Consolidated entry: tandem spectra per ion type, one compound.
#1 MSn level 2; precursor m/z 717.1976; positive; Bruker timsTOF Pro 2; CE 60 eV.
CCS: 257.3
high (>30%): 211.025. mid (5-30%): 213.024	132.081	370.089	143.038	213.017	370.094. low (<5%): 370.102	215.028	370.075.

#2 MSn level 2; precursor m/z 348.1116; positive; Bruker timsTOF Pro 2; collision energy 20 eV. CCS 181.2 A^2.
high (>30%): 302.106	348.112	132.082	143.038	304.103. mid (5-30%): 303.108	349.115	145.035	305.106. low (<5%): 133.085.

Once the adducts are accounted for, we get 347.1042 from 717.1976 as [2M+Na]+, 347.1043 from 348.1116 as [M+H]+.
Give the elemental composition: C17H18ClN3O3. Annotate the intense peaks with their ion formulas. from the [2M+Na]+ precursor, 143.038 C6H8ClN2+, 132.081 C9H10N+. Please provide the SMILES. Cc1nn(CC(=O)N2CCc3ccccc3C2C(=O)O)c(C)c1Cl.
